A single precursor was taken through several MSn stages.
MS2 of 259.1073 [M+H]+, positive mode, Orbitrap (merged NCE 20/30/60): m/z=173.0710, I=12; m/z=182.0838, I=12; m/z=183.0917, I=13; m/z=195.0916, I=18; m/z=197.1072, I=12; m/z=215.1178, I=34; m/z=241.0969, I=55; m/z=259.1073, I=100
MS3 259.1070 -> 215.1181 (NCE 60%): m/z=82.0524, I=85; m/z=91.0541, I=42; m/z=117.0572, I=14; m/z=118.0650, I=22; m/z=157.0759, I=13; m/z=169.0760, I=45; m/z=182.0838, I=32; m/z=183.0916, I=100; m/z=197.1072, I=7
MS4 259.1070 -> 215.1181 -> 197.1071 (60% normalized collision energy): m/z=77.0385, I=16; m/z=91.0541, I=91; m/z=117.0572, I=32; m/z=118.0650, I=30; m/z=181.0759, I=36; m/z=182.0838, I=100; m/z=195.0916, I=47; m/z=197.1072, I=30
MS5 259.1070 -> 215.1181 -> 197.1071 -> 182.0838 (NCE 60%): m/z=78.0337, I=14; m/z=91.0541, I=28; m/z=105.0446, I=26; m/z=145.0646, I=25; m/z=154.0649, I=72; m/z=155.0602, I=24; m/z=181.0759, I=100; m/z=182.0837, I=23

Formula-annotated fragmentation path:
C14H15N2O3+ -(CO2)-> C13H15N2O+ -(H2O)-> C13H13N2+ -(CH3)-> C12H10N2+
Molecular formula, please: C14H14N2O3
What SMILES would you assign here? O=C(O)C1CCOC1c1nccn1-c1ccccc1
